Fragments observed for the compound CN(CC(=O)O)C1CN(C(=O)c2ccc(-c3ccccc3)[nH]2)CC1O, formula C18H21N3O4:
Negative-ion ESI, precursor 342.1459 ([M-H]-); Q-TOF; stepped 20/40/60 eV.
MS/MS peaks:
127.0874, 24 "C6H11N2O-"; 142.0663, 279 "C10H8N-"; 173.0935, 200 "C7H13N2O3-"; 186.0565, 33; 199.0874, 73 "C12H11N2O-"; 209.0738, 23 "C13H9N2O-"; 227.0829, 62 "C13H11N2O2-"; 235.0875, 44 "C15H11N2O-"; 253.0981, 42 "C15H13N2O2-"; 280.1464, 65 "C17H18N3O-"; 298.1570, 272 "C17H20N3O2-"; 342.1459, 999 "C18H20N3O4-"
CCS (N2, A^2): 189.4
